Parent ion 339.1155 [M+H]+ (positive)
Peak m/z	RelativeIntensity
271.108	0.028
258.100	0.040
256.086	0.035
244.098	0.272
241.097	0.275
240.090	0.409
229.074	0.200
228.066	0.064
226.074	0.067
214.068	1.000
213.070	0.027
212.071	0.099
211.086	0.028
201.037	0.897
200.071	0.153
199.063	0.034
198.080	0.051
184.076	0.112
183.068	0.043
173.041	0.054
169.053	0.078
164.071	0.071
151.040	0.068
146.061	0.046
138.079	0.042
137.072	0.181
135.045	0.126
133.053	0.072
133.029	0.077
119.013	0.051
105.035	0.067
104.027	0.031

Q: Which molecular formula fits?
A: C16H16F2N2O4
Q: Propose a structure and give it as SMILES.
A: COc1ccc(N(C)C(=O)c2ccc(OC)c(OC(F)F)c2)cn1
Q: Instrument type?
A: Bruker timsTOF Pro 2
Q: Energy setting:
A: 40 eV
Q: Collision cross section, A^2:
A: 176.9
